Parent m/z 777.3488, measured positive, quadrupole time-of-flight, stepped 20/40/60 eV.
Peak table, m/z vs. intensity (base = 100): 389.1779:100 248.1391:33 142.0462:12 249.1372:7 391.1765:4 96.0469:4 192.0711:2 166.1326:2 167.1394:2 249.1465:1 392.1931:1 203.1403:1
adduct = [2M+H]+
formula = C20H22F2N4O2
precursor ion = C40H45F4N8O4+
rdbe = 11
smiles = Cc1n[nH]cc1C1CCN(C(=O)C2CC(=O)N(c3ccc(F)cc3F)C2)CC1
